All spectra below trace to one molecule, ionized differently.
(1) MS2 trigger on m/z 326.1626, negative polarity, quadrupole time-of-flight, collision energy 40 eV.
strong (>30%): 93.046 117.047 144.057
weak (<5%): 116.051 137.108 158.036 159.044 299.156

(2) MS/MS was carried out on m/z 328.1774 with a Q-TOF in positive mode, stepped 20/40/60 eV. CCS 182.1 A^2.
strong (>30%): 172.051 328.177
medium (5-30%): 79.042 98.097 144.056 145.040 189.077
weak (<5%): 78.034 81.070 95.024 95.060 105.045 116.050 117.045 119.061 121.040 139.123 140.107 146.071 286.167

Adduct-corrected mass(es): 327.1699 from 326.1626 as [M-H]-; 327.1701 from 328.1774 as [M+H]+.
Question: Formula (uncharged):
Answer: C17H21N5O2
Question: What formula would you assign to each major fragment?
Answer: from the [M+H]+ precursor, 172.051 C9H6N3O+; 145.040 C8H5N2O+; 144.056 C8H6N3+; 98.097 C6H12N+; 79.042 C5H5N+
Question: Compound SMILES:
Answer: N(C(=O)c1cnn(-c2ccncc2)c1)C1CCN(C(C)=O)C(C)C1
